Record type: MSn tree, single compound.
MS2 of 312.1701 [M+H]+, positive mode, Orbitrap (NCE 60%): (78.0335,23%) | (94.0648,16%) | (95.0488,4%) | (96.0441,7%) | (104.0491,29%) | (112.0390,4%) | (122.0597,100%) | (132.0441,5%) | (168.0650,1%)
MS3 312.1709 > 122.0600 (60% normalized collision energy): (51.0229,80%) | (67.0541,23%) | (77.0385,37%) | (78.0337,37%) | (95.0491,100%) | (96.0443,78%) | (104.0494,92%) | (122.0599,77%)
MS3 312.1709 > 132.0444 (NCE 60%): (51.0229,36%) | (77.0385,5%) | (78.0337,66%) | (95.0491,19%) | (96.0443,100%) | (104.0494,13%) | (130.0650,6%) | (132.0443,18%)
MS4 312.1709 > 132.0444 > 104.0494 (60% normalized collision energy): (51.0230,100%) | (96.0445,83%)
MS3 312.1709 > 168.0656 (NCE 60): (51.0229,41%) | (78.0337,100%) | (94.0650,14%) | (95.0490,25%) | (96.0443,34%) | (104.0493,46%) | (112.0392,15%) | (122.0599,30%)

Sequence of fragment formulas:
C18H22N3O2+ -(C11H14N2O)-> C7H8NO+
C18H22N3O2+ -(C10H16N2O)-> C8H6NO+ -(CO)-> C7H6N+
- Elemental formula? C18H21N3O2
- Tentative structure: CCOc1cccnc1C(=O)N1CCC(Cc2ccncc2)C1
